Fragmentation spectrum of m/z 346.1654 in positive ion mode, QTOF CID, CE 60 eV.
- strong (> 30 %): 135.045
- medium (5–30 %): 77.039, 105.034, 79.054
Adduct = [M+H]+
Formula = C19H23NO5
Name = (1s,3s)-3-{[(1,3-dioxaindan-5-yl)methyl](cyclopentyl)carbamoyl}cyclobutane-1-carboxylic acid
Smiles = O=C(O)C1CC(C(=O)N(Cc2ccc3c(c2)OCO3)C2CCCC2)C1
